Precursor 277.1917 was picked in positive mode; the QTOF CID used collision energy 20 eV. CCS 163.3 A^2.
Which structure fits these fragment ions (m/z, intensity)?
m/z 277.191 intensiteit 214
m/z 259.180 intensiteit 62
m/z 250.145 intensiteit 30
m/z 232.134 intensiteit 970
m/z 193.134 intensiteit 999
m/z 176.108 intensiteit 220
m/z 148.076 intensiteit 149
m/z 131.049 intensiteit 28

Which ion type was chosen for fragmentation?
[M+H]+
Exact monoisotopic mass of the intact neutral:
276.1838
What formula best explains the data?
C16H24N2O2
Main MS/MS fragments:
232.134 C14H18NO2+, 193.134 C11H17N2O+, 176.108 C11H14NO+
Which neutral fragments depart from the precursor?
C2H7N (dimethylamine or ethylamine) to 232.134
Exam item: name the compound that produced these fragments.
N,N-dimethyl-3-[2-(2-methylbutanamido)ethyl]benzamide
Q: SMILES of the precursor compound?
CCC(C)C(=O)NCCc1cccc(C(=O)N(C)C)c1
